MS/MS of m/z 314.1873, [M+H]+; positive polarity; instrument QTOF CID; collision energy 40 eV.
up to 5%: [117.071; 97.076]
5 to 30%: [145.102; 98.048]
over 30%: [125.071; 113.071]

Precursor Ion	C18H24N3O2+
Fragments	145.102 C11H13+; 125.071 C6H9N2O+; 117.071 C9H9+; 113.071 C5H9N2O+; 98.048 C4H6N2O+
Formula	C18H23N3O2
Rdbe	9
Groups	amide; methoxy; benzene ring; pyrazole
Smiles	C(NC(=O)C1(c2cccc(C)c2)CCC1)c1cn(C)nc1OC
Name	N-[(3-methoxy-1-methyl-1H-pyrazol-4-yl)methyl]-1-(3-methylphenyl)cyclobutane-1-carboxamide
